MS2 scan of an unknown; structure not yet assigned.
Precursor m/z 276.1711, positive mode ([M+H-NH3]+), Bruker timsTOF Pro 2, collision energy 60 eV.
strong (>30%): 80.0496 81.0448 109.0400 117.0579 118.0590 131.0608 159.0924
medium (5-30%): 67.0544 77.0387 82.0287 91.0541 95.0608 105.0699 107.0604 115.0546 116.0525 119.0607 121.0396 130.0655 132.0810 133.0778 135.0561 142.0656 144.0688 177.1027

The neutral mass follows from [M+H-NH3]+ as 276.1711 + 16.0193 = 292.1904 Da.
Considering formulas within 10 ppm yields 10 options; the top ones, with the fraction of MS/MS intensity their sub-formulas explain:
C15H24N4O2 +1.5 ppm, 91%
C10H25ClN8 +4.5 ppm, 40%
C8H21FN10O +6.8 ppm, 81%
C13H23F3N4 +9.9 ppm, 30%
Consensus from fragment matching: C15H24N4O2 (+1.5 ppm error, RDBE 6).
Explaining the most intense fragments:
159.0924 C10H11N2+, loss of C5H11NO2
131.0608 C8H7N2+, loss of C7H15NO2
117.0579 C8H7N+, loss of C7H15N2O2
109.0400 C5H5N2O+, loss of C10H17NO
81.0448 C4H5N2+, loss of C11H17NO2
Assigned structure C1CCCCC1c1n[nH]cc1C(=O)N(CC(N)=O)C(C)C; molecular formula C15H24N4O2.
